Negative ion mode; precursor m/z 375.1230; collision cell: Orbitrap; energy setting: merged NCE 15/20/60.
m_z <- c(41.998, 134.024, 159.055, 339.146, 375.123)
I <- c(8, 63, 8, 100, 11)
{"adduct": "[M+Cl]-", "neutral_mass": "340.1535", "candidate_formulas": "C18H20N4O3 (+0.2 ppm), C10H22ClFN8O2 (-0.7 ppm), C11H20N10OS (-1.8 ppm), C11H26ClN6O2P (-2.2 ppm); 26 CHNOPSFCl formulas within 5 ppm", "formula": "C18H20N4O3", "fragments": "339.146 C18H19N4O3-, 134.024 C7H4NO2-, 41.998 CNO-", "smiles": "COc1ccc(NC(=O)Cn2c(C)cc(-c3nnc(C)o3)c2C)cc1"}
